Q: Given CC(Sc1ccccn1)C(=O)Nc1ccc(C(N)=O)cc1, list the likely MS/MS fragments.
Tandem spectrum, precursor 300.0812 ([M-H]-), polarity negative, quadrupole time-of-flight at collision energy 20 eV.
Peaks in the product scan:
110.0076; 38 | 152.0180; 62 | 180.0514; 3 | 212.0833; 100 | 300.0810; 16
Collision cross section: 174.5
